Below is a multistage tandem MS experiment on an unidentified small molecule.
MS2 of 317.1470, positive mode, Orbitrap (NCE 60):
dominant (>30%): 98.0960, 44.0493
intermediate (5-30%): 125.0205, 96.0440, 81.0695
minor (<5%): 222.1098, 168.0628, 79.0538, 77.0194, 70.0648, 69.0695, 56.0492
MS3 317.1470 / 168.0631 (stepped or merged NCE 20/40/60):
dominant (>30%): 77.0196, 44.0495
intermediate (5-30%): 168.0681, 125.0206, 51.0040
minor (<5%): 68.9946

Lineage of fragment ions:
C15H20F3N2O2+, minus C9H11NO gives C6H9F3NO+
Note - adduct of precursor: [M+H]+. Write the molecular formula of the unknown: C15H19F3N2O2. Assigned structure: O=C(CCC(F)(F)F)N1CCCC(COc2ccncc2)C1.
